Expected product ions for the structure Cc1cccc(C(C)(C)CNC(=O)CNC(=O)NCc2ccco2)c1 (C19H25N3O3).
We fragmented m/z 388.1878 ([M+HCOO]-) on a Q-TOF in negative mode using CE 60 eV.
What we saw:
96.0454 11
133.1042 6
219.1491 100
219.1551 27
CCS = 194.7
